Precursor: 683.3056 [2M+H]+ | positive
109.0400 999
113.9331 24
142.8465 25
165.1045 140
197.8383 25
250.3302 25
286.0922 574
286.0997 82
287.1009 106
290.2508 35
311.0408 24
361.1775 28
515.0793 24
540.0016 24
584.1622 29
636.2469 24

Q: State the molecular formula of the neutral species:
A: C17H19N5O3
Q: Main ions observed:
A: 286.0922 C13H12N5O3+; 109.0400 C5H5N2O+
Q: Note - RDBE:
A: 11
Q: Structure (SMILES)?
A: Cc1cc(C(=O)Nc2cccc(-c3noc(=O)[nH]3)c2)nn1C(C)(C)C
Q: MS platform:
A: Bruker timsTOF Pro 2
Q: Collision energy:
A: 60 eV
Q: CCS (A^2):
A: 277.1
